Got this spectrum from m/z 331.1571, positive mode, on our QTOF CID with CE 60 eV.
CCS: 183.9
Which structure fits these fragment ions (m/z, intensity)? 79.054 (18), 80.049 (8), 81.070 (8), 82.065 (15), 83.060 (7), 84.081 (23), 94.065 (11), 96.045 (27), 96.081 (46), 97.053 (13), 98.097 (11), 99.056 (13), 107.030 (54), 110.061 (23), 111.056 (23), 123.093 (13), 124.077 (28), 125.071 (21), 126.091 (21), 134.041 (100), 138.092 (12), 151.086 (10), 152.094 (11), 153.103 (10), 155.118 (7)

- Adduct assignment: [M+H]+
- What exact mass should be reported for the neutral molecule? 330.1492
- What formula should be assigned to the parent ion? C17H20FN4O2+
- Fragment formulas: 134.041 C8H5FN+; 126.091 C7H12NO+; 107.030 C7H4F+; 96.081 C6H10N+; 84.081 C5H10N+
- Fragment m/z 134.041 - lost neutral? C9H15N3O2
- Which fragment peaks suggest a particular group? 84.081 = tetrahydropyridinium (piperidine type)
- Deduce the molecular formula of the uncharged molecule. C17H19FN4O2
- Sum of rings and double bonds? 10
- Molecular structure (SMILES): CN1CC2C(CCCN2C(=O)NCc2ccc(C#N)c(F)c2)C1=O
